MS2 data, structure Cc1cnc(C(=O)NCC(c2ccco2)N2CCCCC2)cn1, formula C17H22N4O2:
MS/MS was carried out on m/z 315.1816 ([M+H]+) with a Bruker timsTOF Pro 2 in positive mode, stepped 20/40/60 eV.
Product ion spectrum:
66.0339 7 C4H4N+
81.0337 8 C5H5O+
86.0965 16 C5H12N+
93.0449 69 C5H5N2+
109.0522 3
121.0401 15 C6H5N2O+
185.0730 3
202.0982 5 C11H12N3O+
212.0828 34 C12H10N3O+
213.0804 8
230.0932 100 C12H12N3O2+
315.1817 9 C17H23N4O2+
CCS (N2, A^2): 175.1
